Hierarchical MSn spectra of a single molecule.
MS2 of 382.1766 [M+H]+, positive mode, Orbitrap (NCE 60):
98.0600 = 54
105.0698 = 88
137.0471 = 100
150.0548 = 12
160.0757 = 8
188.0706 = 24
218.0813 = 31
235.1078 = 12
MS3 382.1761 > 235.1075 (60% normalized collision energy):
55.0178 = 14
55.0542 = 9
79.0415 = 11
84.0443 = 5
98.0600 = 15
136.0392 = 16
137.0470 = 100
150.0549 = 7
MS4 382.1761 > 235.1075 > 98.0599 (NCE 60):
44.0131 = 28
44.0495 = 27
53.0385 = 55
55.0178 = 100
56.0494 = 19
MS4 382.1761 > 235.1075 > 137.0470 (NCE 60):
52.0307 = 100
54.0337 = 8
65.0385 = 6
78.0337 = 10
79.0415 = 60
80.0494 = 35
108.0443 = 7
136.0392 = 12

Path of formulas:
C21H24N3O4+ -(C9H9NO)-> C12H15N2O3+ -(C7H7NO2)-> C5H8NO+
C21H24N3O4+ -(C9H9NO)-> C12H15N2O3+ -(C5H8NO)-> C7H7NO2+
Formula:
C21H23N3O4
Deduced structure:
N(CC1CC(=O)N(c2ccc3c(c2)OCO3)C1)C(=O)NCCc1ccccc1
